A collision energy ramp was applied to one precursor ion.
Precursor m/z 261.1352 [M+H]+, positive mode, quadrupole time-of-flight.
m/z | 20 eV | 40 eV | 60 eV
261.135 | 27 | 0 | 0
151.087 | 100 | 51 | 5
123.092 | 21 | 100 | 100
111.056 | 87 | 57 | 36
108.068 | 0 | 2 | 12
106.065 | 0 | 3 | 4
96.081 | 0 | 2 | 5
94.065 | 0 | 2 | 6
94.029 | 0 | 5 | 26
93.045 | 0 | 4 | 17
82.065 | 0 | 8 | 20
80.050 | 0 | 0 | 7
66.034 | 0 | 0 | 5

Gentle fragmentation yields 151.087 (C8H11N2O+) as the main ion, while stronger fragmentation makes 123.092 (C7H11N2+) the main ion.
Identify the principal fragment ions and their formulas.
151.087 C8H11N2O+, 123.092 C7H11N2+, 111.056 C5H7N2O+, 108.068 C6H8N2+, 94.029 C5H4NO+, 93.045 C5H5N2+
Predicted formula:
C13H16N4O2
Proposed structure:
Cc1nn(C)c(C)c1CC(=O)Nc1ncccc1O
